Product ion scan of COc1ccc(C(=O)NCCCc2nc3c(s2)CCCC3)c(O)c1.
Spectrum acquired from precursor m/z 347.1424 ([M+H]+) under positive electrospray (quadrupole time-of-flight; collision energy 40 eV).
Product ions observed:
30-100% at m/z 151.0396 [C8H7O3+] 180.0847 [C10H14NS+].
5-30% at m/z 197.1115 [C10H17N2S+].
0-5% at m/z 95.0492 [C6H7O+] 182.0815 [C9H12NO3+].
Ion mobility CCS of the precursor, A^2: 185.4
